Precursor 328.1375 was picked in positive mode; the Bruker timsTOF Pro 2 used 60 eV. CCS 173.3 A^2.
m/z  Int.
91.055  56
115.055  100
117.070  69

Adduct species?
[M+H]+
Mass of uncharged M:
327.1293
Neutral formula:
C19H21NO2S
Precursor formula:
C19H22NO2S+
MS2 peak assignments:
117.070 C9H9+; 115.055 C9H7+; 91.055 C7H7+
Deduced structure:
c1ccc(C=CCS(=O)C(C)C(=O)N(C)c2ccccc2)cc1
